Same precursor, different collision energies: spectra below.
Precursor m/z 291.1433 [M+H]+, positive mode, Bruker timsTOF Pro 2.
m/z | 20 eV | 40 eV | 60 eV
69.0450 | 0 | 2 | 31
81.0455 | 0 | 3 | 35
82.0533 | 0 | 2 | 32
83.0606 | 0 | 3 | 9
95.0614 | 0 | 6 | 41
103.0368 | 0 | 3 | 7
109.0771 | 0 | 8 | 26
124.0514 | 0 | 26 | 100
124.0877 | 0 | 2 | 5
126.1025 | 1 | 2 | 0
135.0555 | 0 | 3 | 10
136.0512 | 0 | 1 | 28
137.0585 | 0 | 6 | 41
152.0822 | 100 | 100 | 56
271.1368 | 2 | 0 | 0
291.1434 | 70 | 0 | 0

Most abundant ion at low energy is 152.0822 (C7H10N3O+); at high energy it is 124.0514 (C5H6N3O+).
Which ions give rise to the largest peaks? 152.0822 C7H10N3O+, 136.0512 C6H6N3O+, 135.0555 C7H7N2O+, 124.0514 C5H6N3O+, 82.0533 C4H6N2+, 69.0450 C3H5N2+. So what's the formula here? C12H17F3N4O. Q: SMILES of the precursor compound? CCc1nn(C)cc1NC(=O)NCC1CC1C(F)(F)F. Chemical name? rac-1-(3-ethyl-1-methyl-1H-pyrazol-4-yl)-3-{[(1R,2R)-2-(trifluoromethyl)cyclopropyl]methyl}urea.
